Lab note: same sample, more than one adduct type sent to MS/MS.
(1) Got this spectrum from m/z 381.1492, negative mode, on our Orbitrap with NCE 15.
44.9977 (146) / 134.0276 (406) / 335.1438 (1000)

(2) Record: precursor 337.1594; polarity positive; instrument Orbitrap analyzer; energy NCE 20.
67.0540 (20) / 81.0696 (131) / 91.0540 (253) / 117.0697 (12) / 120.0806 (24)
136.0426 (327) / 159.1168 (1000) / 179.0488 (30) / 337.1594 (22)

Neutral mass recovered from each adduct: 336.1510 from 381.1492 as [M+HCOO]-; 336.1521 from 337.1594 as [M+H]+.
Which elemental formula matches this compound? C17H24N2O3S
What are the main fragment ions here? from the [M+HCOO]- precursor, 335.1438 C17H23N2O3S-, 134.0276 C4H8NO2S-
Report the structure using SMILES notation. O=C(NC(c1ccccc1)C1CCCC1)N1CCS(=O)(=O)CC1
